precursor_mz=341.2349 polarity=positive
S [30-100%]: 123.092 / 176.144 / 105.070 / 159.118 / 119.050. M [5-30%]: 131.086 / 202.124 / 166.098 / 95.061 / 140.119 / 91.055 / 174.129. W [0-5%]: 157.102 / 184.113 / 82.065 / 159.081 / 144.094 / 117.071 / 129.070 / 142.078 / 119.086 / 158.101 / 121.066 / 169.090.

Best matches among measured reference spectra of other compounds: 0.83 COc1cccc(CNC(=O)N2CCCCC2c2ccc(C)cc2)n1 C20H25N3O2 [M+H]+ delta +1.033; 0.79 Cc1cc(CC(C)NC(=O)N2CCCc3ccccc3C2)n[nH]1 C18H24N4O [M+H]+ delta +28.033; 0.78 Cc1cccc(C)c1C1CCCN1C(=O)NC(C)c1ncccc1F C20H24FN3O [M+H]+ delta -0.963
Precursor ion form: [M+H]+
Neutral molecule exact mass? 340.2263
Composition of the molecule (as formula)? C20H28N4O
Elucidated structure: C(c1cc(C)[nH]n1)C(C)NC(=O)N1CCCCC1c1ccc(C)cc1
Exam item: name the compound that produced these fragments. N-[1-(5-methyl-1H-pyrazol-3-yl)propan-2-yl]-2-(4-methylphenyl)piperidine-1-carboxamide
Instrument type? Bruker timsTOF Pro 2
Collision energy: 40 eV
Collision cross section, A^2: 185.2
